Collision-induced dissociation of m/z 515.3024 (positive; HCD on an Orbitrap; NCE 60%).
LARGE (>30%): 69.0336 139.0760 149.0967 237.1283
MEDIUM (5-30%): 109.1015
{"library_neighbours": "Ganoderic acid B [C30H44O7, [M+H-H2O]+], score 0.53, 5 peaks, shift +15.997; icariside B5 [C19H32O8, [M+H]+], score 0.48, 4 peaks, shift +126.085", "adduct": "[M+H-H2O]+", "neutral_mass": "532.3036", "formula": "C30H44O8", "rdbe": "9", "np_class": "Terpenoids > Triterpenoids", "smiles": "CC(CC(=O)CC(C)C1CC(=O)C2(C)C3=C(C(=O)C(O)C12C)C1(C)CCC(O)C(C)(C)C1CC3O)C(=O)O", "name": "Ganoderic Acid G", "main_genus": "Ganoderma"}
